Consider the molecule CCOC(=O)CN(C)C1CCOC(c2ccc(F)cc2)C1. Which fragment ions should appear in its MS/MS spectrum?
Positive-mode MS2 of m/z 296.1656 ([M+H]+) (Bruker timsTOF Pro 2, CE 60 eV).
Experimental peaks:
70.0661/15 C4H8N+; 82.0663/10 C5H8N+; 83.0301/12; 95.0296/16 C6H4F+; 97.0457/12 C6H6F+; 100.0761/7 C5H10NO+; 109.0454/100 C7H6F+; 115.0547/11 C9H7+; 116.0713/20 C5H10NO2+; 123.0245/6 C7H4FO+; 128.0701/28 C6H10NO2+; 133.0455/11 C9H6F+; 134.0530/9 C9H7F+; 135.0606/6 C9H8F+; 146.0526/5 C10H7F+; 147.0606/4 C10H8F+
Ion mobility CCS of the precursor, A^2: 170.9
